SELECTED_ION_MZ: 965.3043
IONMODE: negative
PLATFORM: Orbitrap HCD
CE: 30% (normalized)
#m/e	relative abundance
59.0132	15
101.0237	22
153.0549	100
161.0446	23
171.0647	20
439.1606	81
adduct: [M+Cl]-
formula: C42H58O23
name: Gymnoside III
smiles: CC(=O)OCC1OC(OC(CC(=O)OCc2ccc(OC3OC(CO)C(O)C(O)C3O)cc2)(CC(C)C)C(=O)OCc2ccc(OC3OC(CO)C(O)C(O)C3O)cc2)C(O)C(O)C1O
main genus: Gymnadenia
